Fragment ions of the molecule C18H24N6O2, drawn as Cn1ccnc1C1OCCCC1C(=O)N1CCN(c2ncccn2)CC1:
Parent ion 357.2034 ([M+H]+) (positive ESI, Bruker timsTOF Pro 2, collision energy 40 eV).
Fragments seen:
Strong, over 30%:
193.098
Medium, 5 to 30%:
109.040	111.044	147.092	148.088	149.081	165.066	175.087	191.093
Weak, up to 5%:
121.076	122.073	149.108
